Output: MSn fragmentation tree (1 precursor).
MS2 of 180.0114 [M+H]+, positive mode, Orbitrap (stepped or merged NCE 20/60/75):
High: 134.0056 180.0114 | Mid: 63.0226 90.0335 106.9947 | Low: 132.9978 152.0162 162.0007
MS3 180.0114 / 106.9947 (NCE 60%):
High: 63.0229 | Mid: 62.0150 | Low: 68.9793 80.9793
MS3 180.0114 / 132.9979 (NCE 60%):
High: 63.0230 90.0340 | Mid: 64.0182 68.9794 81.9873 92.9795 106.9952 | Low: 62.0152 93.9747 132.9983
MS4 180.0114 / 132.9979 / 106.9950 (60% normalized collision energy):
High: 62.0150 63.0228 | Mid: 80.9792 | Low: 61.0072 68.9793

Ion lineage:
C8H6NO2S+, minus CH3O2 gives C7H3NS+, minus CN gives C6H3S+
{"formula": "C8H5NO2S", "smiles": "O=C(O)c1csc2cccnc12"}
